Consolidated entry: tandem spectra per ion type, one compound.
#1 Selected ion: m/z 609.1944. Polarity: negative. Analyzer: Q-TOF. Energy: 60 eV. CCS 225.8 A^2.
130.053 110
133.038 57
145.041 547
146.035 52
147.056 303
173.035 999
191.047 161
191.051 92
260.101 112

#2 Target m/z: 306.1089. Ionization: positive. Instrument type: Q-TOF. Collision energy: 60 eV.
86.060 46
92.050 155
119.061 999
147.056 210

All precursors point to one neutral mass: 305.1008 from 609.1944 as [2M-H]-, 305.1016 from 306.1089 as [M+H]+.
{"formula": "C14H15N3O5", "fragments": "from the [M+H]+ precursor, 147.056 C8H7N2O+, 119.061 C7H7N2+, 86.060 C4H8NO+", "smiles": "O=C(O)C1COCCN1C(=O)Cn1c(=O)[nH]c2ccccc21"}
